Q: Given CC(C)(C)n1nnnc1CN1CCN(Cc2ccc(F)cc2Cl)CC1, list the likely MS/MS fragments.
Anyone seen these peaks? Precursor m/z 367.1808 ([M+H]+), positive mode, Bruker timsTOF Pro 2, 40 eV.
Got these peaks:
BIG PEAKS, 30-100%: [143.0063 [C7H5ClF+]; 241.0908 [C12H15ClFN2+]]
MID-SIZE PEAKS, 5-30%: [70.0652 [C4H8N+]; 98.0840 [C5H10N2+]; 198.0489 [C10H10ClFN+]]
SMALL PEAKS, 0-5%: [97.0763 [C5H9N2+]; 212.0640 [C11H12ClFN+]]
